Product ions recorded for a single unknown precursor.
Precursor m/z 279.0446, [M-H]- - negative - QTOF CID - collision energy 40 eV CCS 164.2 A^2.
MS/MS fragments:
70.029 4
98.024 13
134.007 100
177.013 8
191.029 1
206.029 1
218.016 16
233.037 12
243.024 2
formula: C12H12N2O4S
smiles: CC(O)(CNC(=O)c1cnc2ccsc2c1)C(=O)O
